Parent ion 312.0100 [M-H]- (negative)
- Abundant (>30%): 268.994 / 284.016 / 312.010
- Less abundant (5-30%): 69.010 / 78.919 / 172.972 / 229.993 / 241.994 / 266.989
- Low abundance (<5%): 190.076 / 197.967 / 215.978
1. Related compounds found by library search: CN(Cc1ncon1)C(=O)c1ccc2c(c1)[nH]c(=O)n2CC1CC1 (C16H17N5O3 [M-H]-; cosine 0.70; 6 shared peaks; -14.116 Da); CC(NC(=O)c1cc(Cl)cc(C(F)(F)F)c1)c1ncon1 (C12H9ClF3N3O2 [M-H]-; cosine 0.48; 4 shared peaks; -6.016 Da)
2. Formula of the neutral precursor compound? C10H12BrN5O2
3. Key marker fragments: 78.919 = bromide
4. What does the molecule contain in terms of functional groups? amide; pyrazole; aryl bromide
5. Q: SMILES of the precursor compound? CCc1n[nH]c(C(=O)N(C)Cc2ncon2)c1Br
6. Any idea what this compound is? 4-bromo-3-ethyl-N-methyl-N-[(1,2,4-oxadiazol-3-yl)methyl]-1H-pyrazole-5-carboxamide
7. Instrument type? Bruker timsTOF Pro 2
8. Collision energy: 20 eV
9. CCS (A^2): 161.8
